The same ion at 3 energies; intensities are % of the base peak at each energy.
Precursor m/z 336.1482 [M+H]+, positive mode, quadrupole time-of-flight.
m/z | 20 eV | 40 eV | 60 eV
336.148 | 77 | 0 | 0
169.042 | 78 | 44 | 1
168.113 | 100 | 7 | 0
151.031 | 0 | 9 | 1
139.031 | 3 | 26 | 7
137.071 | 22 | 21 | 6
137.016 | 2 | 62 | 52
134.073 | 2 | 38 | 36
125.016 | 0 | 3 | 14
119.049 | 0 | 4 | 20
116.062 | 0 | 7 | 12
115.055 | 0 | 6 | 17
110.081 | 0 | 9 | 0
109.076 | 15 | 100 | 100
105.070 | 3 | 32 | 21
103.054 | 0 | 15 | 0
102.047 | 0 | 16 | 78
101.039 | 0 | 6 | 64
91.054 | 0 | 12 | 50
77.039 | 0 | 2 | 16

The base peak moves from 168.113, C8H14N3O+, at the lowest energy to 109.076, C6H9N2+, at the highest.
What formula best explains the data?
C17H22ClN3O2
Deduced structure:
COCC(c1ccc(Cl)cc1)N(C)C(=O)Cc1c(C)n[nH]c1C
